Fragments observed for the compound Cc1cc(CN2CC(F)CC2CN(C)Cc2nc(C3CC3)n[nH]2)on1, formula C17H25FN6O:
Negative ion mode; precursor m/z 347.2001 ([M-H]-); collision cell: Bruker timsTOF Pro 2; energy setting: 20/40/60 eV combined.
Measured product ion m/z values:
strong (>30%): 347.201 121.065 151.099 252.164
medium (5-30%): 286.169 232.157 327.195 165.105
